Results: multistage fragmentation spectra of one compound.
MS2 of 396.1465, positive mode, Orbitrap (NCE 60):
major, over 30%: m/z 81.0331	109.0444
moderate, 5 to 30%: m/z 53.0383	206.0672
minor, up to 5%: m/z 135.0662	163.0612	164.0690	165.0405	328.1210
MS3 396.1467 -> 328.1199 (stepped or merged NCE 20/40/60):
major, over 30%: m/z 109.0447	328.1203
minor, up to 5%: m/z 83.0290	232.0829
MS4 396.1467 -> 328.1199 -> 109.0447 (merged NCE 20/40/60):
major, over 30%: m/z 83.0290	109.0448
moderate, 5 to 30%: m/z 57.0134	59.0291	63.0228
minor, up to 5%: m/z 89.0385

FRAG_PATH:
C20H19FN5O3+ -(C4H4O)-> C16H15FN5O2+ -(C9H9N5O2)-> C7H6F+
Which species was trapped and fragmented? [M+H]+. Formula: C20H18FN5O3. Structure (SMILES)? c1ccc(F)c(Cn2c(=O)c3c(nc4n3CCN4Cc3ccco3)n(C)c2=O)c1.
